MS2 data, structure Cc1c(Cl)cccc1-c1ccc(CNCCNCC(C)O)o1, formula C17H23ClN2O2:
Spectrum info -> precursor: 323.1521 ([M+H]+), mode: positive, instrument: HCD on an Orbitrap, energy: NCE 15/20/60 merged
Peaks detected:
strong (>30%): 205.041
medium (5-30%): 141.070 142.078
weak (<5%): 131.118 162.023 177.047 203.026 323.152
